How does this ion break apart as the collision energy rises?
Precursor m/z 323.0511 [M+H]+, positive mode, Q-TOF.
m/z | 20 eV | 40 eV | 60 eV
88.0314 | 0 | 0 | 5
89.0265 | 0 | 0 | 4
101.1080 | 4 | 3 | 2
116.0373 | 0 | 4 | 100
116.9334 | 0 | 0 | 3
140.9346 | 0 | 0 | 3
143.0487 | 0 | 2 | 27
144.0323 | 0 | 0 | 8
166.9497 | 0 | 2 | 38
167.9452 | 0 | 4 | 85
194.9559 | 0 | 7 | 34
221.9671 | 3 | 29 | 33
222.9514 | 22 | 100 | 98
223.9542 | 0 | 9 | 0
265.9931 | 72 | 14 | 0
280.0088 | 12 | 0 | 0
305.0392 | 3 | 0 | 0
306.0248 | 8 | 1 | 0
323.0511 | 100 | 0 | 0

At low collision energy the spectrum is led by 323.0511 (C13H16BrN4O+); at high energy, 116.0373 (C7H4N2+) takes over.
Fragments	280.0088 C11H11BrN3O+; 265.9931 C10H9BrN3O+; 222.9514 C8H4BrN2O+; 221.9671 C8H5BrN3+; 194.9559 C7H4BrN2+; 116.0373 C7H4N2+
Formula	C13H15BrN4O
Smiles	CC1CN(C(=O)c2n[nH]c3ccc(Br)cc23)CCN1
